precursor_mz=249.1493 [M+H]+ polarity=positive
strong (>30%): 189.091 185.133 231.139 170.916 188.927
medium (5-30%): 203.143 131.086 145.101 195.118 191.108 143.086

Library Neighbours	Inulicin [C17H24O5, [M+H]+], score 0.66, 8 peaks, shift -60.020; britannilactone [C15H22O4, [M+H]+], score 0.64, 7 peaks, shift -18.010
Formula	C15H20O3
Fragments	231.139 C15H19O2+, 203.143 C14H19O+, 189.091 C12H13O2+, 185.133 C14H17+, 131.086 C10H11+
Neutral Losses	H2O (water) to 231.139, CH2O2 (formic acid (or H2O + CO)) to 203.143
Smiles	C1CC2C(C)CCC3C(=C)C(=O)OC32C2OC12C
Name	Arteannuin B
Reported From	Artemisia annua, Artemisia carvifolia, among others
Instrument	Orbitrap ID-X
Collision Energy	15% (normalized)
